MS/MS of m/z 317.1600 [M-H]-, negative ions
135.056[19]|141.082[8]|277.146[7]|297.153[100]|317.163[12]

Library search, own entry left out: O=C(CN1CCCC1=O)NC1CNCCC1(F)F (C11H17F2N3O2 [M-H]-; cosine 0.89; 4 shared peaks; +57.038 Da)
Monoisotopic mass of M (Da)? 318.1667
Candidate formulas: C14H21F3N4O (+1.7 ppm), C16H22N4O3 (-6.0 ppm), C13H23FN4O4 (-9.6 ppm); 27 CHNOPSFCl formulas within 10 ppm
Elemental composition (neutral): C14H21F3N4O
Label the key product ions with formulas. 297.153 C14H19F2N4O-; 277.146 C14H18FN4O-; 141.082 C7H10FN2-; 135.056 C7H7N2O-
Write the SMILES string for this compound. Cn1nccc1CCC(=O)NC1CCCN(CC(F)(F)F)C1
Which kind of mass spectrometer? Bruker timsTOF Pro 2
Energy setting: 20 eV
CCS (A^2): 174.2
